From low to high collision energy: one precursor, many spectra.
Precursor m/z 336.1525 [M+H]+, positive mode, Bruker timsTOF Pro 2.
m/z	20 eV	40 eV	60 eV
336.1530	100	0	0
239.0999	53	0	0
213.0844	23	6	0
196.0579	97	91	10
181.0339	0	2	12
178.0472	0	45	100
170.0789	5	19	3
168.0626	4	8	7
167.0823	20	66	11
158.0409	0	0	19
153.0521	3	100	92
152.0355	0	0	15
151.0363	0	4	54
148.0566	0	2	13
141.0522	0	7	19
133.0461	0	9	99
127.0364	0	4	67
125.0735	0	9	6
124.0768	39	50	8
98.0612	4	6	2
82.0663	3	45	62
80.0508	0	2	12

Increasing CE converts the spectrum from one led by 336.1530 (C17H20F2N3O2+) to one led by 178.0472 (C10H6F2N+).
Key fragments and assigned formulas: 239.0999 C12H13F2N2O+, 213.0844 C10H11F2N2O+, 196.0579 C10H8F2NO+, 181.0339 C9H5F2NO+, 178.0472 C10H6F2N+, 170.0789 C9H10F2N+, 167.0823 C8H11N2O2+, 153.0521 C9H7F2+. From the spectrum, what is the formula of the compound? C17H19F2N3O2. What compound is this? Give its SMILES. Cc1noc(C)c1C(C)NC(=O)N1CCc2c(F)cc(F)cc2C1.
